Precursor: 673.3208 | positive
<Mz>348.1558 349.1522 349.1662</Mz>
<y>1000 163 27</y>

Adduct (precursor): [2M+Na]+. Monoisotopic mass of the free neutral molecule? 325.1651. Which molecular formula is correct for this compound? C16H19N7O. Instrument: Bruker timsTOF Pro 2. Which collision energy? stepped 20/40 eV. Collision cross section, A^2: 255.1.
